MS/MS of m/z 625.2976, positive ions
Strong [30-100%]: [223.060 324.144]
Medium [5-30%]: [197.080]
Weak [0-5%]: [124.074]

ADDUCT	[2M+Na]+
FORMULA	C15H19N5O2
FRAGMENTS	324.144 C15H19N5NaO2+; 223.060 C10H8N4NaO+; 124.074 C5H11NNaO+
RDBE	9
GROUPS	urea; pyridine; pyrazole
SMILES	Cc1cc(NC(=O)NCC2CCCO2)n(-c2ccccn2)n1
INSTRUMENT	Bruker timsTOF Pro 2
COLLISION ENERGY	stepped 20/40/60 eV
CCS	233.7
